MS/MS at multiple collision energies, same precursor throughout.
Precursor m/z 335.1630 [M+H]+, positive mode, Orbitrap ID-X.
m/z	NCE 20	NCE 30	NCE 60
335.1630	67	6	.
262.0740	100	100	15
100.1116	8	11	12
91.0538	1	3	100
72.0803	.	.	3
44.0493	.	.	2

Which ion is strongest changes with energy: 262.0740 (C13H13ClN3O+) at the low end, 91.0538 (C7H7+) at the high end.
FRAGMENTS: 262.0740 C13H13ClN3O+; 100.1116 C6H14N+; 91.0538 C7H7+
FORMULA: C17H23ClN4O
SMILES: n1(CCN(CC)CC)ncc(NCc2ccccc2)c(Cl)c1=O
